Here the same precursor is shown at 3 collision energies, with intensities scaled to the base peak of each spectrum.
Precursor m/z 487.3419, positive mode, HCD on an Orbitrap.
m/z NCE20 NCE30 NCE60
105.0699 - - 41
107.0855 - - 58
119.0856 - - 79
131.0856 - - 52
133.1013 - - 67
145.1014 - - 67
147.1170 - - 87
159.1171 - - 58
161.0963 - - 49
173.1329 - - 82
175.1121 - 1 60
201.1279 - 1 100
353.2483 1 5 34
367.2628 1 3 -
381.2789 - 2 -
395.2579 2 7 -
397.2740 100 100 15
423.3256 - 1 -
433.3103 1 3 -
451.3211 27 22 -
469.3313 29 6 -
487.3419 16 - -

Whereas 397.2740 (C26H37O3+) is the most intense fragment under gentle conditions, 201.1279 (C14H17O+) prevails under harsh ones.
Question: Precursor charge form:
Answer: [M+H]+
Question: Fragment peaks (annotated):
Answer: 469.3313 C30H45O4+, 451.3211 C30H43O3+, 397.2740 C26H37O3+, 353.2483 C24H33O2+, 201.1279 C14H17O+, 175.1121 C12H15O+, 173.1329 C13H17+, 161.0963 C11H13O+
Question: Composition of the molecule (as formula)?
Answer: C30H46O5
Question: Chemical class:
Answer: Lipids and lipid-like molecules > Prenol lipids > Triterpenoids
Question: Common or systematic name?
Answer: 11-Anhydro-16-oxoalisol A
Question: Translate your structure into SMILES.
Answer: CC(CC(O)C(O)C(C)(C)O)C1=C2C=CC3C4(C)CCC(=O)C(C)(C)C4CCC3(C)C2(C)CC1=O
